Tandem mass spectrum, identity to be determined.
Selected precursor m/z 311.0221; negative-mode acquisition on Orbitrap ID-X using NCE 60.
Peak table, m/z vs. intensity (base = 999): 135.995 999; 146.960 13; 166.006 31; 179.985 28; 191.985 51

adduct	[M-H]-
formula	C16H9ClN2O3
smiles	O=c1[nH]c2c(oc3ccc(Cl)cc32)c(=O)n1-c1ccccc1
